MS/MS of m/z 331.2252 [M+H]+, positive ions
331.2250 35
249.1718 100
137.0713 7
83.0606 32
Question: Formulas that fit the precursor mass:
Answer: C16H31ClN4O (-2.2 ppm), C17H26N6O (+3.4 ppm), C17H34N2S2 (+4.8 ppm), C12H26F4N6 (+7.3 ppm); 17 CHNOPSFCl formulas within 10 ppm
Question: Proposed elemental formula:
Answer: C17H26N6O
Question: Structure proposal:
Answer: CCCn1cc(C(=O)N2CCN(CC)C(c3nccn3C)C2)cn1
Question: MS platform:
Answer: Bruker timsTOF Pro 2
Question: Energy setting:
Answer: 20 eV
Question: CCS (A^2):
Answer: 181.6
